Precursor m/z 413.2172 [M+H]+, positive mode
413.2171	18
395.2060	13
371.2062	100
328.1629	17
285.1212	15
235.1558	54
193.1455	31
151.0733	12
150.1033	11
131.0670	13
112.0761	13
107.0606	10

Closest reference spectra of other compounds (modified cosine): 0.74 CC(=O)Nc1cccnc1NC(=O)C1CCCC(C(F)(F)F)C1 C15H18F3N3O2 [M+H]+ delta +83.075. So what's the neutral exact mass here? 412.2086. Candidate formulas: C17H29ClN8O2 (-0.7 ppm), C16H37N4O2PS2 (+0.9 ppm), C20H27F3N4O2 (+3.2 ppm), C19H31F3O6 (+6.4 ppm), C20H39Cl2O2P (+8.4 ppm); 91 CHNOPSFCl formulas within 10 ppm. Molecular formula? C20H27F3N4O2. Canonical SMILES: FC(F)(F)C1CCCC(C(=O)Nc2cccc(CN3CCN(C(C)=O)CC3)n2)C1. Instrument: Bruker timsTOF Pro 2. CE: 40 eV. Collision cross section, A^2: 198.8.
